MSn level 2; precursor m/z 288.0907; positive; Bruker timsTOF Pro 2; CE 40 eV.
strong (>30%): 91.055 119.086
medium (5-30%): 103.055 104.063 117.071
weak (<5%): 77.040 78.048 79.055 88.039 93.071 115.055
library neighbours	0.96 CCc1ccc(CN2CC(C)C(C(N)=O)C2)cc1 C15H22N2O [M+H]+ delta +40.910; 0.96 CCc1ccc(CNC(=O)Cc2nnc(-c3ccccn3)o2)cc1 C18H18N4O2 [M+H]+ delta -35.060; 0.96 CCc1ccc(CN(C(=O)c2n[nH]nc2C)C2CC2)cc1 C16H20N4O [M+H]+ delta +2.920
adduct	[M+H]+
candidate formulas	C9H18FNO6S (-1.6 ppm), C12H17NO5S (+2.4 ppm), C11H20Cl2FNO2 (-7.3 ppm); 33 CHNOPSFCl formulas within 10 ppm
formula	C12H17NO5S
precursor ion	C12H18NO5S+
diagnostic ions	77.040 = phenyl
smiles	Cc1cc(C)c(S(=O)(=O)NCC(O)C(=O)O)c(C)c1
